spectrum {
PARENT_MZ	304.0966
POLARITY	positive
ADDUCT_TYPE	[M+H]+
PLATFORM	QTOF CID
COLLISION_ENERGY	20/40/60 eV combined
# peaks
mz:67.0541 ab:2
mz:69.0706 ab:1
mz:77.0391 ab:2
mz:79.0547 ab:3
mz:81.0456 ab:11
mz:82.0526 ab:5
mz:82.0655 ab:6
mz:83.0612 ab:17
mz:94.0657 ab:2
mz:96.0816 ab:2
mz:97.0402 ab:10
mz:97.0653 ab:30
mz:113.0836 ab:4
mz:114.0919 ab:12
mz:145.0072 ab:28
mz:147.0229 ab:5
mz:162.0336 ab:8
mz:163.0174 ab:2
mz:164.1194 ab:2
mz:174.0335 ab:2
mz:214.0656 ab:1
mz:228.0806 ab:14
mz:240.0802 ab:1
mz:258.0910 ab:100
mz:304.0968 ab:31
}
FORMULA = C11H17N3O5S
NAME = 2-(1-methyl-1H-pyrazole-5-sulfonamido)-2-(oxan-4-yl)acetic acid
SMILES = Cn1nccc1S(=O)(=O)NC(C(=O)O)C1CCOCC1
